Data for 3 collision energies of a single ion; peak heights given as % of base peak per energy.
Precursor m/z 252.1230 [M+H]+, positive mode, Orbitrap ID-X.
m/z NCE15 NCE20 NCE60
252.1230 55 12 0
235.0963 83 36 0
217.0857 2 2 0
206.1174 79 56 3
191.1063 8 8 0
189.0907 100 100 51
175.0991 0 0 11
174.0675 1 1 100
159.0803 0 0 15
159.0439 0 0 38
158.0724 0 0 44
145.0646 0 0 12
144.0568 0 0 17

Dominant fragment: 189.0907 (C12H13O2+) at low energy, 174.0675 (C11H10O2+) at high energy.
fragments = 235.0963 C13H15O4+, 206.1174 C12H16NO2+, 189.0907 C12H13O2+, 175.0991 C11H13NO+, 174.0675 C11H10O2+, 159.0803 C11H11O+, 159.0439 C10H7O2+, 158.0724 C11H10O+
formula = C13H17NO4
smiles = COc1ccc(OC)c2c1CCC(N)(C(=O)O)C2
